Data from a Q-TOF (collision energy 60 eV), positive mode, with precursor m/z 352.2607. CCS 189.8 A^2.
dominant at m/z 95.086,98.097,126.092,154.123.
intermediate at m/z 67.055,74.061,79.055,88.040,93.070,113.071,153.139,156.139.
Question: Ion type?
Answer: [M+H]+
Question: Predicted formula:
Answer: C19H33N3O3
Question: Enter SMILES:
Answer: O=C1CCCCCN1CCCNC(=O)N1CCOCC2(CCCC2)C1
